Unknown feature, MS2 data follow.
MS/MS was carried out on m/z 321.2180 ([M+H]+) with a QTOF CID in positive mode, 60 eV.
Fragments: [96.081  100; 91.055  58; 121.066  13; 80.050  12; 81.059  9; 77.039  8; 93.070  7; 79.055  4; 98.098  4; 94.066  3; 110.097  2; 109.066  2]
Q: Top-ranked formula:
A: C18H28N2O3
Q: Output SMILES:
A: Cc1cccc(OCCC(=O)N2CCCC(O)(CN(C)C)C2)c1
Q: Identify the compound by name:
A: 1-{3-[(dimethylamino)methyl]-3-hydroxypiperidin-1-yl}-3-(3-methylphenoxy)propan-1-one
